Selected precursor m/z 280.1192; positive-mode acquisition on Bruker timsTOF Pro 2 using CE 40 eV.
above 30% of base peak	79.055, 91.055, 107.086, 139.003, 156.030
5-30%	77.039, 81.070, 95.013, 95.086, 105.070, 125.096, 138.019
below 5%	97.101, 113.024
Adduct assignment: [M+H]+. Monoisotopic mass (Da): 279.1107. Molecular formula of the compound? C14H17NO5. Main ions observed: 156.030 C6H6NO4+, 139.003 C6H3O4+, 79.055 C6H7+. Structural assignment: O=C(O)c1ccc(C(=O)NC2CCCC3OCCC23)o1.
